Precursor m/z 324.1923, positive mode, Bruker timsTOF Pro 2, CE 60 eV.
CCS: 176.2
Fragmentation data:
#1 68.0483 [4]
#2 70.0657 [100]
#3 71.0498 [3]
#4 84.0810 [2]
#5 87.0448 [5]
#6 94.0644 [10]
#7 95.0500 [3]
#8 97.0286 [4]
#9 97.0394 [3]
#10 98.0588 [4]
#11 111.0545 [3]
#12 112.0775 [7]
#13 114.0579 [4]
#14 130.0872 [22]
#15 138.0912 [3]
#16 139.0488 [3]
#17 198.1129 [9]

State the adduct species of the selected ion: [M+H]+
Which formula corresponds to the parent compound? C16H25N3O4
Identify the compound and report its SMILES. CC(C)(C)c1noc(CCCC(=O)N2CCCC2CC(=O)O)n1
